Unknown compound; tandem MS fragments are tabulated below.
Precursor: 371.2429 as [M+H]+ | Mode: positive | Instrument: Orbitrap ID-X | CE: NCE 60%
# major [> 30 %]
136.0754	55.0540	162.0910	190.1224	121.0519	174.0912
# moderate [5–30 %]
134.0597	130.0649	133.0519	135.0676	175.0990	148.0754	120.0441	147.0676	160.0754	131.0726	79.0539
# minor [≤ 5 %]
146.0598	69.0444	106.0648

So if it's [M+H]+, the molecule itself is 371.2429 - 1.0073 = 370.2356 Da.
20 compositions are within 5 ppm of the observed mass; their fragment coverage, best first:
C14H27FN10O +0.8 ppm, 100%
C21H30N4O2 -3.4 ppm, 100%
C11H28F2N10O2 -2.3 ppm, 45%
C12H32FN8O2P -3.7 ppm, 39%
Parsimony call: C21H30N4O2 (-3.4 ppm, RDBE 9) beats C14H27FN10O, which covers the fragments equally but needs more heteroatom kinds.
Candidate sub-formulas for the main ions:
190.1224 C12H16NO+, loss of C9H15N3O
174.0912 C11H12NO+, loss of C10H19N3O
162.0910 C10H12NO+, loss of C11H19N3O
136.0754 C8H10NO+, loss of C13H21N3O
55.0540 C4H7+, loss of C17H24N4O2
Substructure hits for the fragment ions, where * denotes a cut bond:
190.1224 *C1CCN(c2ccccc2OC)CC1
174.0912 *Oc1ccccc1N1CCC(*)CC1
It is rac-(1R,2R)-2-{[1-(2-methoxyphenyl)piperidin-4-yl]amino}-4-[(1H-pyrazol-1-yl)methyl]cyclopentan-1-ol, C21H30N4O2; SMILES string COc1ccccc1N1CCC(NC2CC(Cn3cccn3)CC2O)CC1.
